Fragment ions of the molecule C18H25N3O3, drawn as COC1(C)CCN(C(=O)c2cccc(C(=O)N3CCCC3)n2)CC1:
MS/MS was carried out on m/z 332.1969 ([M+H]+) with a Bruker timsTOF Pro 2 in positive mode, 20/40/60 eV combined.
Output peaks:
70.0661 = 0.07
78.0346 = 0.30
81.0707 = 0.10
106.0292 = 0.25
147.0923 = 0.11
175.0872 = 0.62
203.0821 = 0.14
220.1088 = 0.49
221.1062 = 0.06
232.1086 = 0.71
300.1714 = 1.00
332.1971 = 0.05
CCS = 182.7
